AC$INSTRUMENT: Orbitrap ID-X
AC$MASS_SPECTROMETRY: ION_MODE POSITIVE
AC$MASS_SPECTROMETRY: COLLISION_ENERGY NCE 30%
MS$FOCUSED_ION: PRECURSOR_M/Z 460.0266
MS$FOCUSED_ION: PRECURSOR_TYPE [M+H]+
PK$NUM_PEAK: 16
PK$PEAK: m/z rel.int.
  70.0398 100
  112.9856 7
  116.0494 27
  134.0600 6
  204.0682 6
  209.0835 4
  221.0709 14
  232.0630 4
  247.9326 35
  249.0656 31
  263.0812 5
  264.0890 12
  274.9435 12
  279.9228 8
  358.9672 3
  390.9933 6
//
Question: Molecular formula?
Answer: C18H14IN5O2
Question: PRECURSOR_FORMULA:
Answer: C18H15IN5O2+
Question: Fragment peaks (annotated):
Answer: 390.9933 C16H12IN2O2+; 116.0494 C8H6N+; 70.0398 C2H4N3+
Question: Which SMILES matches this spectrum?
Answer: COc1cc(C=Nn2cnnc2)cc(I)c1OCc1ccccc1C#N
